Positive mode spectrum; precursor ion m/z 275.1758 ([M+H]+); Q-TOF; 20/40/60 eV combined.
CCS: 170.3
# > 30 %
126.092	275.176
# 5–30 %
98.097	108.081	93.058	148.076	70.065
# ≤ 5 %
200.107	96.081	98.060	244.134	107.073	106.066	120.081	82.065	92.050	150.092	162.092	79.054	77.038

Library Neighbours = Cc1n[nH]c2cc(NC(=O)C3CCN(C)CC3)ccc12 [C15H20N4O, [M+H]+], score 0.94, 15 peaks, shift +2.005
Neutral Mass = 274.1681
Formula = C16H22N2O2
Fragments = 148.076 C9H10NO+, 126.092 C7H12NO+, 108.081 C7H10N+, 98.097 C6H12N+, 93.058 C6H7N+
Smiles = CN1CCC(C(=O)Nc2ccc3c(c2)CCCO3)CC1
